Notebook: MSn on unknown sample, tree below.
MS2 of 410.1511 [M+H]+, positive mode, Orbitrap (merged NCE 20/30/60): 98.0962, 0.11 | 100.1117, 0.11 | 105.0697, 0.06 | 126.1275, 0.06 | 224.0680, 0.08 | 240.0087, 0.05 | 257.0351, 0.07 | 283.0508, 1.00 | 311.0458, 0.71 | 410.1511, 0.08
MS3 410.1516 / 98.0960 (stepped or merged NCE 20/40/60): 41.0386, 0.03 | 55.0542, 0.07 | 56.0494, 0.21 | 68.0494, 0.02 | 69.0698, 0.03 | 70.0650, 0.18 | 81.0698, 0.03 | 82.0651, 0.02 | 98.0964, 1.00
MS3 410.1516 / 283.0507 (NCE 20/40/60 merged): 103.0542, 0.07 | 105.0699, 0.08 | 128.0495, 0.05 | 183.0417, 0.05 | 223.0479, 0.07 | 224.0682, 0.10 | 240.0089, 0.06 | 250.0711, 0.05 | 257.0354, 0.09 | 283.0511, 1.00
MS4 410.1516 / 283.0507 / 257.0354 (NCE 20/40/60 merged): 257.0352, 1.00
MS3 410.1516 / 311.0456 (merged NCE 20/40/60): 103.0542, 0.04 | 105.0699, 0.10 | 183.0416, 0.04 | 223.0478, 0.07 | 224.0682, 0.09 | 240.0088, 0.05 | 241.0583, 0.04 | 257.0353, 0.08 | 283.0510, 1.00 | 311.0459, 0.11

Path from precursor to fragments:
C20H23F3N3OS+, minus C14H11F3N2OS gives C6H12N+
C20H23F3N3OS+, minus C7H13NO gives C13H10F3N2S+, minus C2H2 gives C11H8F3N2S+
C20H23F3N3OS+, minus C6H13N gives C14H10F3N2OS+
Write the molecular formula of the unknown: C20H22F3N3OS. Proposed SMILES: FC(F)(F)c1cc(-c2ccccc2)nc(SC(C)C(=O)N2CCCC(C)C2)n1.
